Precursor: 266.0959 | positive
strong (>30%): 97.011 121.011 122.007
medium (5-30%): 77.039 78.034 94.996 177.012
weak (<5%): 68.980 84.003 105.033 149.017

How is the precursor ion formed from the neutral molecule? [M+H]+. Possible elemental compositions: C12H15N3O2S (+0.5 ppm), C11H17ClFNO3 (+2.0 ppm), C7H16ClN7S (+3.7 ppm), C11H20ClNO2S (-6.4 ppm); 23 CHNOPSFCl formulas within 10 ppm. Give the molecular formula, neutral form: C12H15N3O2S. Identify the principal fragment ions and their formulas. 177.012 C8H5N2OS+; 84.003 C4H4S+; 78.034 C5H4N+. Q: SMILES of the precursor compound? CCN(CCO)C(=O)c1cc(-c2cccs2)n[nH]1. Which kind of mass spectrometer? Bruker timsTOF Pro 2. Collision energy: 60 eV. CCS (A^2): 158.8.
